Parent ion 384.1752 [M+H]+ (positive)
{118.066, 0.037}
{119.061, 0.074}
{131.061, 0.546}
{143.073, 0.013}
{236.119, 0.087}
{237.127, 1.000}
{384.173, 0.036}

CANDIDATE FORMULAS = C20H30ClNO2S (-1.7 ppm), C21H25N3O2S (+3.1 ppm), C11H27ClN9O2P (-9.0 ppm); 80 CHNOPSFCl formulas within 10 ppm
FORMULA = C21H25N3O2S
RDBE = 11
SMILES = c1(CS(=O)(=O)C2CCCCC2)cccc(NCc2cnc3ccccn23)c1
INSTRUMENT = Bruker timsTOF Pro 2
COLLISION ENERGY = 40 eV
CCS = 186.2
